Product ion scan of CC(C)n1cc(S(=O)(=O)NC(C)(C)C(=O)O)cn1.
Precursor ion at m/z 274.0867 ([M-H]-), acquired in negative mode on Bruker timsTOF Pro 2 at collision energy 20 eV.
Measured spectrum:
77.9672 : 2
109.0778 : 13
173.0387 : 100
188.0498 : 89
274.0870 : 64
Collision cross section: 158.5
